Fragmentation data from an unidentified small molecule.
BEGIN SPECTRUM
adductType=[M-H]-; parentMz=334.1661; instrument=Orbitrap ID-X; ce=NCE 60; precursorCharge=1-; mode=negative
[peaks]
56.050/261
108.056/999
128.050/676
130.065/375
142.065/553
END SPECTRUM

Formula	C19H21N5O
Smiles	Cc1ccc(N2CC(N(C)C(=O)Cc3c[nH]c4ccccc34)C2)nn1
